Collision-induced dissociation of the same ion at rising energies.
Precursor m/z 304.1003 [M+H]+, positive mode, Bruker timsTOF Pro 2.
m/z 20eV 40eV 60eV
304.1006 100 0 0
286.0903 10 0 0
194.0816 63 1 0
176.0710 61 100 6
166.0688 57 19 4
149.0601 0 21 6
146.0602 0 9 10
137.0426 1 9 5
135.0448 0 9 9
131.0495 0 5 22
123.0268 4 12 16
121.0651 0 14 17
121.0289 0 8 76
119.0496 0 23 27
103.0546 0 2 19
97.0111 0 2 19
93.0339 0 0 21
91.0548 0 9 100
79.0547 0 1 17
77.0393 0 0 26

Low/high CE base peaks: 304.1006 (C16H18NO3S+) / 91.0548 (C7H7+).
1. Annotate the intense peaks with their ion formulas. 286.0903 C16H16NO2S+; 194.0816 C10H12NO3+; 176.0710 C10H10NO2+; 166.0688 C9H12NS+; 149.0601 C9H9O2+; 131.0495 C9H7O+; 123.0268 C7H7S+; 121.0651 C8H9O+
2. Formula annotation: C16H17NO3S
3. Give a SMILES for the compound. O=C(O)c1ccccc1OCCN1CCc2sccc2C1
